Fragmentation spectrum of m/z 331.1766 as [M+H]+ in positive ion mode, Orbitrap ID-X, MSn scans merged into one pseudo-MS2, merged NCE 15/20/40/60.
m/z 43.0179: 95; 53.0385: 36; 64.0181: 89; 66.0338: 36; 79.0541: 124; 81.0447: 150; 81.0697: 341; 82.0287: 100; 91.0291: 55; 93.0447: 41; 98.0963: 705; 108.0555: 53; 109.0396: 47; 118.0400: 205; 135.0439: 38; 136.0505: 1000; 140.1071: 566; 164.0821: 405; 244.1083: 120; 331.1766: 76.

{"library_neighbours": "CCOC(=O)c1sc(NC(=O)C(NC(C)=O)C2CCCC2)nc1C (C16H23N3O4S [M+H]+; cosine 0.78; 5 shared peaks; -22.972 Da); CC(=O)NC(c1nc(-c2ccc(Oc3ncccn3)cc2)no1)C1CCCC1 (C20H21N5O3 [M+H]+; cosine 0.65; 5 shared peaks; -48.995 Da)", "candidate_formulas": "C17H22N4O3 (+0.4 ppm), C9H26N6O5S (+2.4 ppm), C13H26F3N2O2P (+2.8 ppm), C16H26O7 (+4.5 ppm), C14H29ClF2N2S (-4.5 ppm); 20 CHNOPSFCl formulas within 5 ppm", "formula": "C17H22N4O3", "precursor_ion": "C17H23N4O3+", "groups": "amide, pyridine", "smiles": "CCOc1ncccc1-c1noc(C(NC(C)=O)C2CCCC2)n1"}
